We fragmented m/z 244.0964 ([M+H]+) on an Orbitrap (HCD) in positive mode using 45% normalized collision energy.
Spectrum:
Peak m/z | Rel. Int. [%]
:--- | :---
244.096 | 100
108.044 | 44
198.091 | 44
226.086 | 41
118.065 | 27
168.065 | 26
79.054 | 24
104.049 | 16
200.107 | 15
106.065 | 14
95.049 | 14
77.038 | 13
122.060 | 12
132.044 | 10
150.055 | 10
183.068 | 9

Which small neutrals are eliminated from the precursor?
H2O (water) to 226.086, CO2 (carbon dioxide) to 200.107, CH2O2 (formic acid (or H2O + CO)) to 198.091
Q: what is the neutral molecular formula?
C14H13NO3
Predicted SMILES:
Cc1cc(=O)n(-c2ccccc2)c(C)c1C(=O)O
